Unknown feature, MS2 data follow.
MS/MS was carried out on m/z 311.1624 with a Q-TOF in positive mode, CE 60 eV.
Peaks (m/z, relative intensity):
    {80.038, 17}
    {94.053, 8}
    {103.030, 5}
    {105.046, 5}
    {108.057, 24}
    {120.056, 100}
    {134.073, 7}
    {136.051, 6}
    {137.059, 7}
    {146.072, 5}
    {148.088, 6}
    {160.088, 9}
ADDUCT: [M+H]+
FORMULA: C16H18N6O
SMILES: COC1CC(CNc2cccnc2C#N)N(c2ccncn2)C1
